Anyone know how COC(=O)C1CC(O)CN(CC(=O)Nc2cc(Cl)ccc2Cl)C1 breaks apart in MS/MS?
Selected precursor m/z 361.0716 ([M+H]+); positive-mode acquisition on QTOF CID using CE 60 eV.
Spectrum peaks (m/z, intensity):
strong (>30%): 82.0660 94.0658 122.0607 140.0710 154.0869
medium (5-30%): 68.0502 78.0346 80.0505 81.0345 83.0497 84.0822 93.0579 96.0815 97.0290 110.0608 111.0005 112.0766 172.0973 173.9879
weak (<5%): 86.0602
